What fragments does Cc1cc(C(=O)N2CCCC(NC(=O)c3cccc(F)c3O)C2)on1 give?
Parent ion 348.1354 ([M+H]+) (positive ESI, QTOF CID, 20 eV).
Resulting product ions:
| m/z | abundance | label |
| ----- | ----- | ----- |
| 84.081 | 20 | C5H10N+ |
| 139.019 | 158 | C7H4FO2+ |
| 193.097 | 387 | C10H13N2O2+ |
| 210.124 | 999 | C10H16N3O2+ |
| 348.136 | 734 | C17H19FN3O4+ |
Collision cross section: 179.1
